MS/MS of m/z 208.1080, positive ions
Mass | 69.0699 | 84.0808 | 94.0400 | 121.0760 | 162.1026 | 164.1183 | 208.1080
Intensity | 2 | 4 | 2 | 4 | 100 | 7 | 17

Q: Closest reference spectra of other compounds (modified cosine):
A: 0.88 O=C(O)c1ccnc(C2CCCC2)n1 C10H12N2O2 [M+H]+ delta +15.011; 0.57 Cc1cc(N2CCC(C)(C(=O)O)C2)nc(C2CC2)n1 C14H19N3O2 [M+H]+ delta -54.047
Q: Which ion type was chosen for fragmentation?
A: [M+H]+
Q: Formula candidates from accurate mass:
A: C10H13N3O2 (-0.3 ppm), C5H14ClN7 (+3.9 ppm)
Q: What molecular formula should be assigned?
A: C10H13N3O2
Q: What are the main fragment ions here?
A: 164.1183 C9H14N3+, 162.1026 C9H12N3+, 84.0808 C5H10N+
Q: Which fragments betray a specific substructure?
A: 84.0808 = tetrahydropyridinium (piperidine type)
Q: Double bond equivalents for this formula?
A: 6
Q: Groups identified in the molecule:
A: carboxylic acid; piperidine; pyrimidine
Q: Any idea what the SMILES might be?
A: c1(C(=O)O)ccnc(N2CCCCC2)n1
Q: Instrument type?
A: Orbitrap ID-X
Q: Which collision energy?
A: NCE 30%
